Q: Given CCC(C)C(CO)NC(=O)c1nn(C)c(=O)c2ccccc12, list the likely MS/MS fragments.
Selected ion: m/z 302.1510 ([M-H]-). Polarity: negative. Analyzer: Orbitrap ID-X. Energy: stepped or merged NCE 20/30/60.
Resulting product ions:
41.9980/6 CNO-
102.0342/100
142.0865/21 C7H12NO2-
146.0239/4
159.0555/72 C9H7N2O-
302.1498/23 C16H20N3O3-
